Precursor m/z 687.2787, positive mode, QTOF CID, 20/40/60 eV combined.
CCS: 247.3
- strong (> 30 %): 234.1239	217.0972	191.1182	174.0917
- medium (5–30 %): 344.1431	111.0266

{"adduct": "[2M+H]+", "formula": "C18H21N3O2S", "smiles": "CC(NC(=O)NCc1cccc(N2CCCC2=O)c1)c1cccs1"}
